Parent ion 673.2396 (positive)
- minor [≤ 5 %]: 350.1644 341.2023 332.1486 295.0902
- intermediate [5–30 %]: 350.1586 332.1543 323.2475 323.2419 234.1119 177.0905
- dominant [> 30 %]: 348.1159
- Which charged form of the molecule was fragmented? [2M+Na]+
- Molecule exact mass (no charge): 325.1260
- Formula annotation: C15H20FN3O2S
- Double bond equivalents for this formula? 7
- Structural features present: amide; methoxy; secondary amine; aniline nitrogen; thioether; benzene ring; piperazine
- Suggested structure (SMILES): COc1cc(F)ccc1N1CCN(C(=O)C2CSCN2)CC1
- Instrument: Bruker timsTOF Pro 2
- Energy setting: 20/40/60 eV combined
- CCS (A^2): 266.7
